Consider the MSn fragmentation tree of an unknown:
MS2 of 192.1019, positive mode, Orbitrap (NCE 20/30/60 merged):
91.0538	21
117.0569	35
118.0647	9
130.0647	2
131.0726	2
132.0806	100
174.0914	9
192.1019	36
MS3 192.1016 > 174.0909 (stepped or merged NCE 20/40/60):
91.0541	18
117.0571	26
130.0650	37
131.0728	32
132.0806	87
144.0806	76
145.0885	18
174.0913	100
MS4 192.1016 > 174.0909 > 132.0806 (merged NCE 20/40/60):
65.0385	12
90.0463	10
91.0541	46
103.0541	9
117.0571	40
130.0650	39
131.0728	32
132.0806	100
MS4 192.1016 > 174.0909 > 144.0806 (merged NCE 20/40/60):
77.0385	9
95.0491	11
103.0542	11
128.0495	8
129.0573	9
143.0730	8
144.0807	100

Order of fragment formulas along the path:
C11H14NO2+ -(H2O)-> C11H12NO+ -(C2H2O)-> C9H10N+
C11H14NO2+ -(H2O)-> C11H12NO+ -(CH2O)-> C10H10N+
Which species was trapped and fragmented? [M+H]+
Which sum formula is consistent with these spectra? C11H13NO2
Write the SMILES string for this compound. CN1CC(CC(=O)O)c2ccccc21
Title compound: 2-(1-methyl-2,3-dihydro-1H-indol-3-yl)acetic acid
